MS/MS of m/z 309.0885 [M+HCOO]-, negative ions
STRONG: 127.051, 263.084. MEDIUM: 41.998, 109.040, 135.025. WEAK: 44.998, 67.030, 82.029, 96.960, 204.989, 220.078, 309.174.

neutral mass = 264.0910
formula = C13H13FN2O3
fragments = 263.084 C13H12FN2O3-, 135.025 C8H4FO-, 127.051 C5H7N2O2-
smiles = O=C1CCC(NC(=O)Cc2ccc(F)cc2)C(=O)N1
instrument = Orbitrap ID-X
collision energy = stepped or merged NCE 20/30/60
